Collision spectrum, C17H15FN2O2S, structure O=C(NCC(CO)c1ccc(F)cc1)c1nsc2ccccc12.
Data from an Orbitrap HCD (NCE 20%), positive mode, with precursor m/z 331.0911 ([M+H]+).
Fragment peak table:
| m/z | rel. int. | ion |
|---|---|---|
| 109.0448 | 37 | C7H6F+ |
| 135.0605 | 100 | C9H8F+ |
| 152.0871 | 3 | C9H11FN+ |
| 179.0277 | 10 | C8H7N2OS+ |
| 180.0116 | 29 |  |
| 191.0275 | 37 | C9H7N2OS+ |
| 313.0810 | 33 | C17H14FN2OS+ |
